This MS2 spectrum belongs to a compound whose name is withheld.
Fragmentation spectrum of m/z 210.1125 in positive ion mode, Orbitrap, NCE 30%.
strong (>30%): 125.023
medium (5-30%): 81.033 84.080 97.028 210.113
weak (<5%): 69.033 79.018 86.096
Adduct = [M+H]+
Neutral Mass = 209.1052
Precursor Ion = C11H16NO3+
Fragments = 125.023 C6H5O3+, 97.028 C5H5O2+, 84.080 C5H10N+, 81.033 C5H5O+, 79.018 C5H3O+
Neutral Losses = C5H11N (piperidine) to 125.023
Diagnostic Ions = 84.080 = tetrahydropyridinium (piperidine type)
Formula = C11H15NO3
Rdbe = 5
Groups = carboxylic acid; tertiary amine; piperidine; furan
Smiles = O=C(O)c1ccc(CN2CCCCC2)o1
